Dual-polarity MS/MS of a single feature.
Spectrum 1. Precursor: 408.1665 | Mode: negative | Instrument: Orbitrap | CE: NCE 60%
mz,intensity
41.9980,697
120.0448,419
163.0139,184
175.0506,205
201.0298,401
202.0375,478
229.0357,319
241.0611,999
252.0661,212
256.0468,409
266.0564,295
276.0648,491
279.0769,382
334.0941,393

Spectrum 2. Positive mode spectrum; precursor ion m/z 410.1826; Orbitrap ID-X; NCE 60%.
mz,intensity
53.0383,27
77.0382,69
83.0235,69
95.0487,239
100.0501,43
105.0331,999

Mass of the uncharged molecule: 409.1738 from 408.1665 as [M-H]-, 409.1753 from 410.1826 as [M+H]+.
FORMULA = C21H23N5O4
FRAGMENTS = from the [M-H]- precursor, 334.0941 C17H12N5O3-, 252.0661 C15H10NO3-, 120.0448 C7H6NO-, 41.9980 CNO-
SMILES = CCOc1cc(Nc2nc(=O)[nH]nc2C)c(OCC)cc1NC(=O)c1ccccc1
